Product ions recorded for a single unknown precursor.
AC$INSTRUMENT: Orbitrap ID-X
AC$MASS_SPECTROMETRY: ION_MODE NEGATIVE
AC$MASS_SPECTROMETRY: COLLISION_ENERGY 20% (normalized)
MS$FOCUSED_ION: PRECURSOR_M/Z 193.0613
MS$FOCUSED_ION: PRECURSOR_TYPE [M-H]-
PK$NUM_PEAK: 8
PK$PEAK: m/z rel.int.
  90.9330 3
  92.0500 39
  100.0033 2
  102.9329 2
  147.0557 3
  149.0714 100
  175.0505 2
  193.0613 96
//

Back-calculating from [M-H]-, 193.0613 + 1.0073 yields a neutral mass of 194.0686 Da.
There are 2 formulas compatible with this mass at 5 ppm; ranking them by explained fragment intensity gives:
C9H10N2O3 -2.9 ppm, 97%
C7H12F2N2S -1.8 ppm, 27%
C9H10N2O3 explains m/z 149.0714 as C8H9N2O-, a fragment for which C7H12F2N2S has no subformula.
Fragment-based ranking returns C9H10N2O3; error = -2.9 ppm, RDBE = 6.
Diagnostic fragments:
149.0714 C8H9N2O-, loss of carbon dioxide (CO2)
92.0500 C6H6N-, loss of C3H3NO3
Fragment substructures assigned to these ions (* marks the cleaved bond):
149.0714 *CNC(=O)c1ccc(N)cc1
92.0500 *c1ccc(N)cc1
Matched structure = 4-Aminohippuric acid, C9H10N2O3, Nc1ccc(C(=O)NCC(=O)O)cc1
NP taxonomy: Amino acids and Peptides / Small peptides / Aminoacids
Source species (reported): Daphnia magna
